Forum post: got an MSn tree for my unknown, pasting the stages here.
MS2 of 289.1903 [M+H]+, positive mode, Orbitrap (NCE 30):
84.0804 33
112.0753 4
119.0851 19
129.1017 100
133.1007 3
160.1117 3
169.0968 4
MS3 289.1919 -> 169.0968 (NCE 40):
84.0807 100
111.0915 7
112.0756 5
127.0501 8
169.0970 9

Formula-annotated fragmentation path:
C17H25N2O2+ -(C9H12)-> C8H13N2O2+
- Molecular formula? C17H24N2O2
- SMILES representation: Cc1ccc(CCC(=O)NC2CCCCNC2=O)c(C)c1
